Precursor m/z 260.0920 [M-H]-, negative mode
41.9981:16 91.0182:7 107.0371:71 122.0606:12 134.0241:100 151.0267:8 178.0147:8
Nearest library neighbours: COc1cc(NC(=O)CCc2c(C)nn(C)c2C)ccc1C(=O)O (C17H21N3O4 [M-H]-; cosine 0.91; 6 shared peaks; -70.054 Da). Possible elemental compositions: C8H16N5O3P (+0.8 ppm), C7H12FN7O3 (+2.7 ppm), C14H15NO4 (-3.2 ppm); 9 CHNOPSFCl formulas within 5 ppm. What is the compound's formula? C14H15NO4. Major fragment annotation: 151.0267 C7H5NO3-, 134.0241 C7H4NO2-, 122.0606 C7H8NO-, 107.0371 C6H5NO-, 91.0182 C6H3O-, 41.9981 CNO-. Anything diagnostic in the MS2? 41.9981 = cyanate. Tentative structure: COc1cc(NC(=O)C2CC=CC2)ccc1C(=O)O. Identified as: 4-(cyclopent-3-ene-1-amido)-2-methoxybenzoic acid. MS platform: Orbitrap ID-X. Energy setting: NCE 60%.
